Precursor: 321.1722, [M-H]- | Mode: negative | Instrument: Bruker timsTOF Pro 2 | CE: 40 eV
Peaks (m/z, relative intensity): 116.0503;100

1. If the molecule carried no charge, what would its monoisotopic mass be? 322.1794
2. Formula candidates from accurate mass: C19H22N4O (+0.4 ppm), C17H27N2O2P (-4.8 ppm), C12H19FN10 (+5.1 ppm), C12H27N4O4P (+7.7 ppm); 24 CHNOPSFCl formulas within 10 ppm
3. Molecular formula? C19H22N4O
4. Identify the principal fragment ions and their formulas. 116.0503 C8H6N-
5. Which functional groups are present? urea, benzene ring, pyrrolidine, pyrazole
6. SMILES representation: N(C(=O)N1C2CCC1c1ccccc12)c1cnn(C(C)C2CC2)c1
